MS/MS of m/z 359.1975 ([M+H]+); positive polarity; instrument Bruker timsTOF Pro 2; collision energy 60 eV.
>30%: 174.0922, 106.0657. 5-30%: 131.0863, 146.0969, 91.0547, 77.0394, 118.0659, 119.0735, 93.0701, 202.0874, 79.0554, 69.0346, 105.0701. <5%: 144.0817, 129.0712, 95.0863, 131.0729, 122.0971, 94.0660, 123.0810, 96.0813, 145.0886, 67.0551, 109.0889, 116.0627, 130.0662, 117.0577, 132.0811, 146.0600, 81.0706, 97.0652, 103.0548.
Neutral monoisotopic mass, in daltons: 358.1893
Deduce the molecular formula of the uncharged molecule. C20H26N2O4
functional_groups: amide; lactam; alcohol; benzene ring
Structure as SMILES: O=C(Cc1ccc(N2CCCC2=O)cc1)NC1CC(O)C12CCOCC2
